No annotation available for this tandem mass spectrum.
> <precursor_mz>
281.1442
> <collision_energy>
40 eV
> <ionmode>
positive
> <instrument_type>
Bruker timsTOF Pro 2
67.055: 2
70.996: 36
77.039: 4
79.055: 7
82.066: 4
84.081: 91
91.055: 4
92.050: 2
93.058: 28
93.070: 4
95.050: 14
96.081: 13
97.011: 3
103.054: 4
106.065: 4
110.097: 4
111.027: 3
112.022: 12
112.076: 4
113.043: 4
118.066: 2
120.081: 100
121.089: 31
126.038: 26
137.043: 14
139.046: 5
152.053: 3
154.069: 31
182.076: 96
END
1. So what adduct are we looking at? [M+H]+
2. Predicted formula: C13H20N4OS
3. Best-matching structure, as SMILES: C1(NCc2csnn2)(C(=O)NCC2CC2)CCCC1
